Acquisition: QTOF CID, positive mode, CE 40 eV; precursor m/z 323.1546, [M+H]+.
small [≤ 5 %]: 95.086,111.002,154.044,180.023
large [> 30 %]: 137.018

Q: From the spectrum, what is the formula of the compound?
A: C15H22N4O2S
Q: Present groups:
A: methoxy; urea; imidazole; thiazole
Q: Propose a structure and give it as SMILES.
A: COCCC1(CNC(=O)NCc2cn3ccsc3n2)CCC1
